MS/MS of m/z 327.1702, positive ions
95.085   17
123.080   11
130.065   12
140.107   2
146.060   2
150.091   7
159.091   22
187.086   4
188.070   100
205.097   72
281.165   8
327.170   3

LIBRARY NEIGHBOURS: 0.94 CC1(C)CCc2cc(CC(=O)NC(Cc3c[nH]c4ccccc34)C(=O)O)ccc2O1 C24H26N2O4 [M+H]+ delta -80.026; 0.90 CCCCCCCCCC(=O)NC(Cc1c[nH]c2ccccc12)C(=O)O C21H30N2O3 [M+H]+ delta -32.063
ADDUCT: [M+H]+
NEUTRAL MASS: 326.1630
FORMULA: C19H22N2O3
PRECURSOR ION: C19H23N2O3+
FRAGMENTS: 281.165 C18H21N2O+; 205.097 C11H13N2O2+; 188.070 C11H10NO2+; 159.091 C10H11N2+; 150.091 C9H12NO+; 130.065 C9H8N+; 123.080 C8H11O+; 95.085 C7H11+
NEUTRAL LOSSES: CH2O2 (formic acid (or H2O + CO)) to 281.165
DIAGNOSTIC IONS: 159.091 = tryptophan immonium; 130.065 = indolylmethyl (quinolinium)
SMILES: O=C(CC1=CCCCC1)NC(Cc1c[nH]c2ccccc12)C(=O)O
INSTRUMENT: Orbitrap ID-X
COLLISION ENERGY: 20% (normalized)
